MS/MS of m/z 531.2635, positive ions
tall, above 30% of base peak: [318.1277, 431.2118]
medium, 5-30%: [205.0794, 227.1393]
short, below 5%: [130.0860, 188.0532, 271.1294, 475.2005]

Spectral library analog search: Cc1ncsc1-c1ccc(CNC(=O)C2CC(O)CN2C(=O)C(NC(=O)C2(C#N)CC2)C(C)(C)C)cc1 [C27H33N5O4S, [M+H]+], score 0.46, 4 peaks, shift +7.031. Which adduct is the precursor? [M+H]+. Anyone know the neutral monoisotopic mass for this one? 530.2563. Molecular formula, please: C27H38N4O5S. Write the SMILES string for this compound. Cc1ncsc1-c1ccc(CNC(=O)C2CC(O)CN2C(=O)C(NC(=O)OC(C)(C)C)C(C)(C)C)cc1. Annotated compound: (S,R,S)-AHPC-Boc. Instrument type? Orbitrap ID-X. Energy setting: NCE 15.
